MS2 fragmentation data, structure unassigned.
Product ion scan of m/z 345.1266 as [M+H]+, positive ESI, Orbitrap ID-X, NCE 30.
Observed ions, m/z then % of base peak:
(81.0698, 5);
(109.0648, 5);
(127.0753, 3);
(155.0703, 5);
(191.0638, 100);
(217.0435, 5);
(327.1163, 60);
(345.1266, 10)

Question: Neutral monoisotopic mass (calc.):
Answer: 344.1195
Question: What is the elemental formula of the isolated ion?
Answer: C18H21N2O3S+
Question: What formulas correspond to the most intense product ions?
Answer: 327.1163 C18H19N2O2S+; 191.0638 C10H11N2S+; 81.0698 C6H9+
Question: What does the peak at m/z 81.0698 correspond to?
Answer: C6H9+
Question: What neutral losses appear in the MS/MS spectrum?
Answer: H2O (water) to 327.1163
Question: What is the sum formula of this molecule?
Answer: C18H20N2O3S
Question: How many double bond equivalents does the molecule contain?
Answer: 10
Question: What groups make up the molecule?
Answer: carboxylic acid; amide; benzene ring; thiazole
Question: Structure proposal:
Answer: O=C(Nc1nc(-c2ccc(C)cc2)cs1)C1CCCCC1C(=O)O
Question: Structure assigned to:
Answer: 2-{[4-(4-methylphenyl)-1,3-thiazol-2-yl]carbamoyl}cyclohexanecarboxylic acid
